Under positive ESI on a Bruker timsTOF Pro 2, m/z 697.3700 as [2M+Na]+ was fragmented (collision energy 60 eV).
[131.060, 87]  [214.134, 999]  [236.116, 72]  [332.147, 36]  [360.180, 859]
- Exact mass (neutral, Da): 337.1903
- Anyone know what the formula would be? C19H23N5O
- 2D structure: C1(c2nnc(C3CCCCN3Cc3cn4ccccc4n3)o2)CCC1
- Record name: 2-(5-cyclobutyl-1,3,4-oxadiazol-2-yl)-1-({imidazo[1,2-a]pyridin-2-yl}methyl)piperidine
